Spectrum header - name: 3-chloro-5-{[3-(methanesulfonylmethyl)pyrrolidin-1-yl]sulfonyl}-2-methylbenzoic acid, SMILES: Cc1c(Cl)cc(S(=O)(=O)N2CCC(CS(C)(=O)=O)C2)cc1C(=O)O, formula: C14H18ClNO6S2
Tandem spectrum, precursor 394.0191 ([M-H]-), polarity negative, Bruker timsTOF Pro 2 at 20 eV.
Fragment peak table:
LARGE (>30%)	394.020 [C14H17ClNO6S2-] / 350.030 [C13H17ClNO4S2-] / 188.979 [C7H6ClO2S-]
MEDIUM (5-30%)	133.033 [C5H9O2S-] / 78.987 [CH3O2S-]
